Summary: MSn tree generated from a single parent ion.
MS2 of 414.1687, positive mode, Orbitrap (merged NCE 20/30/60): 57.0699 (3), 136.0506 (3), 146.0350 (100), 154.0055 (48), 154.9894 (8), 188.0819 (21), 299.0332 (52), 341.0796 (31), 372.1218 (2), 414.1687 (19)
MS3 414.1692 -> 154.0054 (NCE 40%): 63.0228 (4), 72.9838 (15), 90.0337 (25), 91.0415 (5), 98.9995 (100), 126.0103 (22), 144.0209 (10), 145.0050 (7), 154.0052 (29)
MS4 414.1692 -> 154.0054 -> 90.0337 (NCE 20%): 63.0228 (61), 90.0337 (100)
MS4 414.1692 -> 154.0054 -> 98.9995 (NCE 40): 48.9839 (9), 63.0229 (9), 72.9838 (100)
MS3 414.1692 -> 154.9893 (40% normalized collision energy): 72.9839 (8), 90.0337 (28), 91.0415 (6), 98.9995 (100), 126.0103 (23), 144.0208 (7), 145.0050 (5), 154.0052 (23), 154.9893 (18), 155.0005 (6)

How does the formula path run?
C21H25ClN5O2+ -(C14H20N4O)-> C7H5ClNO+ -(CHClO)-> C6H4N+
C21H25ClN5O2+ -(C14H20N4O)-> C7H5ClNO+ -(C2HNO)-> C5H4Cl+
- Adduct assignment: [M+H]+
- Best-fit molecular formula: C21H24ClN5O2
- Molecular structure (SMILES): CC(C)CNC(=O)c1ccc(NC(=O)c2cnc3c(cnn3C(C)C)c2)cc1Cl
- Identify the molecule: N-{3-chloro-4-[(2-methylpropyl)carbamoyl]phenyl}-1-(propan-2-yl)-1H-pyrazolo[3,4-b]pyridine-5-carboxamide
